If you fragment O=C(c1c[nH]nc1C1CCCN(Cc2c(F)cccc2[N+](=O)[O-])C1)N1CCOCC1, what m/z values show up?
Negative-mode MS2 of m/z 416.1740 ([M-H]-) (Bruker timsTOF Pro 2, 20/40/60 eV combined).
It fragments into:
small, 0-5% at m/z 81.046,150.104,194.093,261.137,359.085,398.165.
large, 30-100% at m/z 263.151,291.146.
CCS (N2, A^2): 206.1
